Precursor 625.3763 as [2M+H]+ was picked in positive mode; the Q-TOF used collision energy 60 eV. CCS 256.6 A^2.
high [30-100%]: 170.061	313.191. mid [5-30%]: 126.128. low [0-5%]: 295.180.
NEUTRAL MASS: 312.1838
FORMULA: C19H24N2O2
SMILES: C1CN(C(=O)c2ccc(C3(C#N)CC3)cc2)CC1(CO)C(C)C
NAME: 1-{4-[3-(hydroxymethyl)-3-(propan-2-yl)pyrrolidine-1-carbonyl]phenyl}cyclopropane-1-carbonitrile
